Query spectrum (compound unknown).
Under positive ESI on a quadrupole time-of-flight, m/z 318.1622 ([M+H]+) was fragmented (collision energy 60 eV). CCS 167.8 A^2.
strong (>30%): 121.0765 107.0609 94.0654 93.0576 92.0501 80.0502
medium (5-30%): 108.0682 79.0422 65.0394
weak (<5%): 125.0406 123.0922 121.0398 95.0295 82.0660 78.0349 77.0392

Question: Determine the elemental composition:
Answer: C17H20FN3O2
Question: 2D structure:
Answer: CC(COc1ccc(F)cc1)NC(=O)N(C)Cc1cccnc1
Question: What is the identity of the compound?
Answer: 3-[1-(4-fluorophenoxy)propan-2-yl]-1-methyl-1-[(pyridin-3-yl)methyl]urea
